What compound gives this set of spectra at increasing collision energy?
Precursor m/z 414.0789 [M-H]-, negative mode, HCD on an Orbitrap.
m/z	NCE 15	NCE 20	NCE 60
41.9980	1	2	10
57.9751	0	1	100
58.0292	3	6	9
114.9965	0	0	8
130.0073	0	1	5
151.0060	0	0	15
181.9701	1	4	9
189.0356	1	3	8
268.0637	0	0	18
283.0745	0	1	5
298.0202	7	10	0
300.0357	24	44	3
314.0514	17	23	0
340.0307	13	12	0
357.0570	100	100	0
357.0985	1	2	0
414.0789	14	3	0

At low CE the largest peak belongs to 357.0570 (C17H14ClN4OS-); by high CE, 57.9751 (CNS-) is largest.
fragments	357.0570 C17H14ClN4OS-, 57.9751 CNS-, 41.9980 CNO-
formula	C19H18ClN5O2S
smiles	CNC(=O)NC(=O)CSc1nnc(Cc2ccccc2)n1-c1ccc(Cl)cc1
